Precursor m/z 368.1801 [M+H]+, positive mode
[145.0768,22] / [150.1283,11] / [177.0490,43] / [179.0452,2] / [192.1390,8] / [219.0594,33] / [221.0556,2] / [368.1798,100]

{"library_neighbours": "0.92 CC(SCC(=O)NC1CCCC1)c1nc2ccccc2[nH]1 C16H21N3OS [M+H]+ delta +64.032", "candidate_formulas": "C13H27ClFN7S (+1.9 ppm), C21H25N3OS (+2.7 ppm), C13H21N9O4 (+3.2 ppm), C20H24F3NO2 (-8.4 ppm), C11H26F4N5O2P (-8.7 ppm); 58 CHNOPSFCl formulas within 10 ppm", "formula": "C21H25N3OS", "groups": "amide, thioether, benzene ring, imidazole", "smiles": "c1ccc2nc(C(C)SCC(=O)NC(C)CCc3ccccc3)[nH]c2c1", "instrument": "Bruker timsTOF Pro 2", "collision_energy": "20 eV", "ccs": "190.6"}
